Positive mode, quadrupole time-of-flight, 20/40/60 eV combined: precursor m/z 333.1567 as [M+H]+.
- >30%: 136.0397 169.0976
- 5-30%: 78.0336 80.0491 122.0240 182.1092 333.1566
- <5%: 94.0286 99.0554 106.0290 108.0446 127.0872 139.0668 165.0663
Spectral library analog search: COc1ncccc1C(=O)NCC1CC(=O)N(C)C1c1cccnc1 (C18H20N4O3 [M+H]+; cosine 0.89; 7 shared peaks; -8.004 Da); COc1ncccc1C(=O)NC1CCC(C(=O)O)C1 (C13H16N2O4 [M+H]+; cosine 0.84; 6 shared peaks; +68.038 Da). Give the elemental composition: C16H20N4O4. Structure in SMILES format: COc1ncccc1C(=O)N1CCOC(c2nnc(C(C)C)o2)C1. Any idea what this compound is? 4-(2-methoxypyridine-3-carbonyl)-2-[5-(propan-2-yl)-1,3,4-oxadiazol-2-yl]morpholine.
